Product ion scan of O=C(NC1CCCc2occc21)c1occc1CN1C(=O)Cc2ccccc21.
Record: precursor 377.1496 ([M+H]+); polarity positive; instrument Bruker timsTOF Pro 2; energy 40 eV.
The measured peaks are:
121.065 <100>; 240.066 <29>; 212.071 <26>; 124.040 <10>; 103.055 <6>; 93.070 <5>; 91.055 <4>; 77.039 <3>; 146.060 <3>
CCS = 190.8
